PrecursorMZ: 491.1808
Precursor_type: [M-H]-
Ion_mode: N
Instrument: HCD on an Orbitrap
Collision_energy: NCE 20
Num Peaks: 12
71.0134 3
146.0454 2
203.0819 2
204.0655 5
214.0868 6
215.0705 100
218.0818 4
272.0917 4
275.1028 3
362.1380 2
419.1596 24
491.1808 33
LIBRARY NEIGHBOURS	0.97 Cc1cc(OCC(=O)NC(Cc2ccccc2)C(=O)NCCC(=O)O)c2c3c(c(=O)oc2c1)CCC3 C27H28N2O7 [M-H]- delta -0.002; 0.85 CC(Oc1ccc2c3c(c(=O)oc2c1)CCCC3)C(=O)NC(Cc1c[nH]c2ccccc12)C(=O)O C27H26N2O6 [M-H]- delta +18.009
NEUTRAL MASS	492.1897
CANDIDATE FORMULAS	C16H29F5N8S2 (+0.8 ppm), C22H31ClF6O3 (+3.0 ppm), C27H28N2O7 (-3.2 ppm); 160 CHNOPSFCl formulas within 5 ppm
FORMULA	C27H28N2O7
FRAGMENTS	419.1596 C24H23N2O5-; 215.0705 C13H11O3-; 214.0868 C13H12NO2-
SMILES	Cc1c(OCC(=O)NC(Cc2ccccc2)C(=O)NCCC(=O)O)ccc2c3c(c(=O)oc12)CCC3
NAME	EiM07-17364
